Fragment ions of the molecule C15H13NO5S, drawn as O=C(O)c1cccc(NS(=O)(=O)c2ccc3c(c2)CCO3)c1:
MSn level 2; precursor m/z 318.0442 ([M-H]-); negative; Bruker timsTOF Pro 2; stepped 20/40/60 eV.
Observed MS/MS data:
(91.044, 111) (C6H5N-)|(92.051, 116) (C6H6N-)|(118.043, 376) (C8H6O-)|(119.050, 220) (C8H7O-)|(134.025, 41) (C7H4NO2-)|(134.038, 215)|(182.005, 166)|(183.012, 104) (C8H7O3S-)|(197.986, 25) (C7H4NO4S-)|(274.056, 139) (C14H12NO3S-)|(318.045, 999) (C15H12NO5S-)
